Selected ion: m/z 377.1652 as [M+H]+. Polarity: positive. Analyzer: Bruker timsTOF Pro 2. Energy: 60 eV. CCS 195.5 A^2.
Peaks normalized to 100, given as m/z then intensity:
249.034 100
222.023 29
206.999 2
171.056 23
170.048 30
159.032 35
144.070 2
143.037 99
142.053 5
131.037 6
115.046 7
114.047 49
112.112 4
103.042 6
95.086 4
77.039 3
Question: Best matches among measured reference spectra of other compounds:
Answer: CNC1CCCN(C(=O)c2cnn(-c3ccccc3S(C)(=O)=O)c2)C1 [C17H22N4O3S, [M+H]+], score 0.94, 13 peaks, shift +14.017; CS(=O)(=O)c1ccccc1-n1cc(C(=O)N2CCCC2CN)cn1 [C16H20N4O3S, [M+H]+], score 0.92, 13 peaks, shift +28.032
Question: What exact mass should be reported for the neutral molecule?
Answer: 376.1569
Question: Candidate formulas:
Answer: C18H24N4O3S (+2.7 ppm), C10H28N6O5S2 (+4.4 ppm), C17H28O7S (+6.2 ppm); 99 CHNOPSFCl formulas within 10 ppm
Question: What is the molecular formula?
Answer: C18H24N4O3S
Question: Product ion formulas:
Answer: 249.034 C11H9N2O3S+; 171.056 C10H7N2O+; 170.048 C10H6N2O+; 131.037 C6H3N4+; 112.112 C7H14N+; 95.086 C7H11+
Question: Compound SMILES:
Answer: CC1CCCN(C(=O)c2cnn(-c3ccccc3S(C)(=O)=O)c2)C1CN
